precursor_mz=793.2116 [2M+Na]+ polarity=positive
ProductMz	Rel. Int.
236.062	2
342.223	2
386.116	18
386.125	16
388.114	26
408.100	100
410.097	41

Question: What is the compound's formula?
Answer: C18H24ClNO4S
Question: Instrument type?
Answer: Bruker timsTOF Pro 2
Question: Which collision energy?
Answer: 40 eV
Question: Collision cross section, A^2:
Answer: 258.4
